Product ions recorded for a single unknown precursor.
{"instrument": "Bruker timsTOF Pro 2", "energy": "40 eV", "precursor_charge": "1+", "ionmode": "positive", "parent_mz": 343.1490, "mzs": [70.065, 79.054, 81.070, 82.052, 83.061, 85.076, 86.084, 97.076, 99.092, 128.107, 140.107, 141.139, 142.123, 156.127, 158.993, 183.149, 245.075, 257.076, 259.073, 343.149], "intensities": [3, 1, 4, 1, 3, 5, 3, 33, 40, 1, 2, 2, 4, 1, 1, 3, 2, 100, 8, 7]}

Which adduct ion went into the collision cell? [M+H]+. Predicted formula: C16H23FN2O3S. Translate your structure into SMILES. O=S(=O)(c1ccc(F)cc1)N1CCN(CCC2CCCO2)CC1. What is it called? 1-(4-fluorobenzenesulfonyl)-4-[2-(oxolan-2-yl)ethyl]piperazine.
